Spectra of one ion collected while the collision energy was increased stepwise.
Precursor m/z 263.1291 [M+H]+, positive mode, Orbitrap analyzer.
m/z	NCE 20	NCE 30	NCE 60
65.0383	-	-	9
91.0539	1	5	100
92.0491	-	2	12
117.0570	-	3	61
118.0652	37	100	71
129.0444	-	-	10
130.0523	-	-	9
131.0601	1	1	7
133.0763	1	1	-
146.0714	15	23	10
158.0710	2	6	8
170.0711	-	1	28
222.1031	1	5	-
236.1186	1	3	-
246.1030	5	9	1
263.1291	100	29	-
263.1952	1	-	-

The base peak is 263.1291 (C16H15N4+) when the collision energy is low and 91.0539 (C7H7+) when it is high.
- Identify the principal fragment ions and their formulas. 170.0711 C10H8N3+, 146.0714 C8H8N3+, 118.0652 C8H8N+, 117.0570 C8H7N+, 92.0491 C6H6N+, 91.0539 C7H7+
- What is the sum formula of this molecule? C16H14N4
- Give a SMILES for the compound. c1cncc(C2CC2Nc2ncnc3ccccc23)c1
